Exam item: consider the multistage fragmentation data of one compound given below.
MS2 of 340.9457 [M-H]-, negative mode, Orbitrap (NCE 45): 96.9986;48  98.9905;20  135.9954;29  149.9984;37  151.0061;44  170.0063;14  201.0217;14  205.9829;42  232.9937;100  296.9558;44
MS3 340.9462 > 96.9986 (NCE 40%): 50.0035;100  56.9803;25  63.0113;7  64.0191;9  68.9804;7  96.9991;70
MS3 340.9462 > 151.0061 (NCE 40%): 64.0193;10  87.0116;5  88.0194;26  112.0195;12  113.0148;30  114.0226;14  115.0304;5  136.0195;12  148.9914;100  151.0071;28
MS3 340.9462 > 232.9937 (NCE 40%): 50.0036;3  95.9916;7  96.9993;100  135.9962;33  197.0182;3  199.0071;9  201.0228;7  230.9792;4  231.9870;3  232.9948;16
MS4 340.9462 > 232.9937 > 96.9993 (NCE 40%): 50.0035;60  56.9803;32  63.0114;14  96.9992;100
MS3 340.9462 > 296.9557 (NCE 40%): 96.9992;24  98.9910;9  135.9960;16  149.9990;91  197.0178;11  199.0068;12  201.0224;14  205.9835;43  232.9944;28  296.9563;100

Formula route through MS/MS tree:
C12H6ClN2O4S2- -(C5H2O4S2)-> C7H4ClN2-
C12H6ClN2O4S2- -(CO2)-> C11H6ClN2O2S2-
1. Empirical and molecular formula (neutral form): C12H7ClN2O4S2
2. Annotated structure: N#Cc1cc(NS(=O)(=O)c2ccc(C(=O)O)s2)ccc1Cl
